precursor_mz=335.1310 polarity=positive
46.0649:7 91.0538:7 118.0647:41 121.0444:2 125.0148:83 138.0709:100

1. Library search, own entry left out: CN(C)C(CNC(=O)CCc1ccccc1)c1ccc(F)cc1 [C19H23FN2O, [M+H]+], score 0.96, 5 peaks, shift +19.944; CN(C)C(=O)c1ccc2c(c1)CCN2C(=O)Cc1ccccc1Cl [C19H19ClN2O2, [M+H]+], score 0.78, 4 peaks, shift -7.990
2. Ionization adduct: [M+H]+
3. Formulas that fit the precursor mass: C16H24F2OS2 (+0.2 ppm), C18H20ClFN2O (-3.3 ppm), C19H23FS2 (+3.6 ppm), C19H18N4S (-4.5 ppm); 36 CHNOPSFCl formulas within 5 ppm
4. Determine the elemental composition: C18H20ClFN2O
5. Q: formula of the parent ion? C18H21ClFN2O+
6. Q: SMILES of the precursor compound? CN(C)C(CNC(=O)Cc1ccc(Cl)cc1)c1ccc(F)cc1
7. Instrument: Orbitrap ID-X
8. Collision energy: NCE 60%
